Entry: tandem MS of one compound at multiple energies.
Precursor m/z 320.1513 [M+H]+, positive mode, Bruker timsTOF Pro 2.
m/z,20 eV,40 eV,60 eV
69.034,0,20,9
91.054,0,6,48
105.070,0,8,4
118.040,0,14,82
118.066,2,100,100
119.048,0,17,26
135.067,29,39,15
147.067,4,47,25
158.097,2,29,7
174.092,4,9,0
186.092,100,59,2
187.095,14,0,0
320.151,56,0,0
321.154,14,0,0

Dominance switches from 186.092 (C12H12NO+) to 118.066 (C8H8N+) across the collision energy range.
Note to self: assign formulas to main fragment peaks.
186.092 C12H12NO+, 158.097 C11H12N+, 147.067 C7H7N4+, 135.067 C6H7N4+, 118.066 C8H8N+, 118.040 C6H4N3+, 91.054 C7H7+
Suggest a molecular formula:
C18H17N5O
Translate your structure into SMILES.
c1(-c2ccc(C)cc2)nc(CCNc2ncnc3[nH]ccc23)co1
